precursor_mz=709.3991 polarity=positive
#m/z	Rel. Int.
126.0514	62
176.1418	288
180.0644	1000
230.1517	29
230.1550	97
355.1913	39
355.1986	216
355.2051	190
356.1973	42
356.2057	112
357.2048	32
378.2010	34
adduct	[2M+H]+
formula	C21H26N2O3
fragments	230.1550 C15H20NO+; 180.0644 C9H10NO3+; 176.1418 C12H18N+
name	4-hydroxy-6-methyl-1-{3-[2-(4-methylphenyl)piperidin-1-yl]-3-oxopropyl}-1,2-dihydropyridin-2-one
smiles	Cc1ccc(C2CCCCN2C(=O)CCn2c(C)cc(O)cc2=O)cc1
instrument	Bruker timsTOF Pro 2
collision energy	40 eV
ccs	267.1
